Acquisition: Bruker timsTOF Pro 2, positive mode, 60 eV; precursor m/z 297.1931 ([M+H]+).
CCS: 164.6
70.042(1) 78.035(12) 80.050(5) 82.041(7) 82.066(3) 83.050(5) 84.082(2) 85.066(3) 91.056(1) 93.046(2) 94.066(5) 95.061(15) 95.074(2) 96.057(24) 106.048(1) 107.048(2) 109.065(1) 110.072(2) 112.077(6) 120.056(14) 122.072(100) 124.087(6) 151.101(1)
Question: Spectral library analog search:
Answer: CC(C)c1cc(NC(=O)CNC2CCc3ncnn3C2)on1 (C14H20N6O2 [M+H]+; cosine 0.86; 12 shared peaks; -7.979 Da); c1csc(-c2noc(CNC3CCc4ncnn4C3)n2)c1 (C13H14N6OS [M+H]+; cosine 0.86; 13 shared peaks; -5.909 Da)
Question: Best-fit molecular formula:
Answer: C14H24N4O3
Question: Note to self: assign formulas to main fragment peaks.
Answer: 122.072 C6H8N3+, 120.056 C6H6N3+, 96.057 C4H6N3+, 95.061 C5H7N2+, 78.035 C5H4N+
Question: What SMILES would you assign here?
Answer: OC(CNC1CCc2ncnn2C1)COCC1CCCO1
